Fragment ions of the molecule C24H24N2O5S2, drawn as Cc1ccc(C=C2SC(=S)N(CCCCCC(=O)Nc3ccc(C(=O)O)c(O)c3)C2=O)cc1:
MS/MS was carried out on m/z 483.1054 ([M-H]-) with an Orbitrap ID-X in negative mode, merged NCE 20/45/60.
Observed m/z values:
up to 5% at m/z 140.0173; 147.0272; 175.0218; 240.0846; 245.0746; 247.1083.
5 to 30% at m/z 108.0451; 115.0550; 134.0244; 263.0851.
over 30% at m/z 57.9752; 483.1036.
